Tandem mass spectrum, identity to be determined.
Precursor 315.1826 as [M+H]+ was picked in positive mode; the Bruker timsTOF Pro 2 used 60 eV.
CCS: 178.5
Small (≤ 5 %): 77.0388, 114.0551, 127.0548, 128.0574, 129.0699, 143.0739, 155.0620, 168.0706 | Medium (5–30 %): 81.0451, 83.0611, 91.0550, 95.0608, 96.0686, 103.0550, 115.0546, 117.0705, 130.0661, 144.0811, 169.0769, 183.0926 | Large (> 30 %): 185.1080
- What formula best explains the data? C17H22N4O2
- Structure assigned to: N-[2-(1-methyl-1H-imidazol-2-yl)-1-phenylethyl]morpholine-4-carboxamide
- Assigned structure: Cn1ccnc1CC(NC(=O)N1CCOCC1)c1ccccc1
